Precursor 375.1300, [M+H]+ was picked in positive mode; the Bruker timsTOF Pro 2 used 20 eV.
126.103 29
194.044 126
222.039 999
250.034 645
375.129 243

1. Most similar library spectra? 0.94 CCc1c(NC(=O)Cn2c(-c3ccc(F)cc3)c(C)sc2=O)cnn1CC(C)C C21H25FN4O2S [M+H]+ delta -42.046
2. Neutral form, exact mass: 374.1213
3. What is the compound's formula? C18H19FN4O2S
4. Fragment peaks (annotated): 250.034 C12H9FNO2S+, 222.039 C11H9FNOS+, 194.044 C10H9FNS+
5. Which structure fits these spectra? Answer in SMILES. CCc1nn(C)cc1NC(=O)Cn1c(-c2ccc(F)cc2)c(C)sc1=O
